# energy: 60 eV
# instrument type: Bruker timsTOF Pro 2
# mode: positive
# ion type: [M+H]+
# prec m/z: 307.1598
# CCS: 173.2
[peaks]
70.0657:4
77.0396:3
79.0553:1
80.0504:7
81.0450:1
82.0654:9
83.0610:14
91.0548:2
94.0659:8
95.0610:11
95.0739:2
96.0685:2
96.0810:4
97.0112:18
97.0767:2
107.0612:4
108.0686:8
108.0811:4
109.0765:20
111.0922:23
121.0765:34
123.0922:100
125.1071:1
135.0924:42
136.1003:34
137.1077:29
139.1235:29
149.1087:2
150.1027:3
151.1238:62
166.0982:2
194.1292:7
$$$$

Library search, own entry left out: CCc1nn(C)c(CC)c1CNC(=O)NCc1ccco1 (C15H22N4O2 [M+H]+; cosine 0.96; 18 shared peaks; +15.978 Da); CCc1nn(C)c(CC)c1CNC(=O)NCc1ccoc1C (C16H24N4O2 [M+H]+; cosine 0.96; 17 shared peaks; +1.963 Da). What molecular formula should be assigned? C15H22N4OS. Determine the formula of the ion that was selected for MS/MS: C15H23N4OS+. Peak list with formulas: 151.1238 C9H15N2+, 139.1235 C8H15N2+, 137.1077 C8H13N2+, 136.1003 C8H12N2+, 135.0924 C8H11N2+, 123.0922 C7H11N2+, 121.0765 C7H9N2+, 111.0922 C6H11N2+. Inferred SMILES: CCc1nn(C)c(CC)c1CNC(=O)NCc1cccs1.
